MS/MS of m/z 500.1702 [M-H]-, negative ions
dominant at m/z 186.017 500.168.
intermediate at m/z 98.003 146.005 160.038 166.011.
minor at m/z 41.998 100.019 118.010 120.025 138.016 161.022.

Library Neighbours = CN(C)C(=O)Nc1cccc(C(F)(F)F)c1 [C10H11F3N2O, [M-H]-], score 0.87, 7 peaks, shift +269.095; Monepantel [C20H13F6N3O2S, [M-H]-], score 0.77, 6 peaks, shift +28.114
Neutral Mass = 501.1776
Candidate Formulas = C28H22F3N5O (-0.3 ppm), C17H30ClF6N5OS (+2.2 ppm), C13H30ClF2N7O9 (+2.6 ppm), C19H36ClF4NO3S2 (+2.7 ppm), C24H30F3NO5S (-4.4 ppm); 162 CHNOPSFCl formulas within 5 ppm
Formula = C28H22F3N5O
Diagnostic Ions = 41.998 = cyanate
Smiles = c1(-c2ccc3c(-c4cnn(C5CC5)c4)n[nH]c3c2)cc(C(=O)Nc2cccc(C(F)(F)F)c2)ccc1C
Name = FGFR1/DDR2 inhibitor 1
Instrument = Orbitrap ID-X, MSn scans merged into one pseudo-MS2
Collision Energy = NCE 20/40/60 merged
